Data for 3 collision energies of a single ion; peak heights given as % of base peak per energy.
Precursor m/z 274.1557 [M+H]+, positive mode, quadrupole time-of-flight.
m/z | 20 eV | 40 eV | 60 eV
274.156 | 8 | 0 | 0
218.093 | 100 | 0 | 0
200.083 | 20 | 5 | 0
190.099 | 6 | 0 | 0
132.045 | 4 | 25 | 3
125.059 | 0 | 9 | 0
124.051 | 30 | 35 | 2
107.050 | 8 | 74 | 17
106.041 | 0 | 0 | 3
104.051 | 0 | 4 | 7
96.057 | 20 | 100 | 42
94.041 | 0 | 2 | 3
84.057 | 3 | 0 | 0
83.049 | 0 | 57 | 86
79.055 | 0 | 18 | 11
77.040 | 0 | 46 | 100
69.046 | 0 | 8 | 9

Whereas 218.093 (C11H12N3O2+) is the most intense fragment under gentle conditions, 77.040 (C6H5+) prevails under harsh ones.
fragments: 218.093 C11H12N3O2+; 200.083 C11H10N3O+; 132.045 C8H6NO+; 124.051 C5H6N3O+; 107.050 C7H7O+; 96.057 C4H6N3+; 79.055 C6H7+; 77.040 C6H5+
formula: C15H19N3O2
smiles: CCC(C)n1nccc1NC(=O)COc1ccccc1
